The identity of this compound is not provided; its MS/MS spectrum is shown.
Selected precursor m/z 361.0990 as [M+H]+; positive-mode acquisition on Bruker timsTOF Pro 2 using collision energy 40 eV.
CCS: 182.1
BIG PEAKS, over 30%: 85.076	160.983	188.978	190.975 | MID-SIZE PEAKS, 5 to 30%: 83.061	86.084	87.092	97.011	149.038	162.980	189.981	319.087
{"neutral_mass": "360.0911", "precursor_ion": "C15H22ClN2O4S+", "fragments": "319.087 C13H20ClN2O3S+; 188.978 C7H6ClO2S+; 160.983 C6H6ClOS+; 87.092 C4H11N2+; 86.084 C4H10N2+; 85.076 C4H9N2+; 83.061 C4H7N2+", "neutral_losses": "C2H2O (ketene) to 319.087", "formula": "C15H21ClN2O4S", "rdbe": "6", "groups": "amide, sulfonamide, benzene ring, piperazine, aryl chloride", "smiles": "CCOc1cc(C)c(Cl)cc1S(=O)(=O)N1CCN(C(C)=O)CC1"}
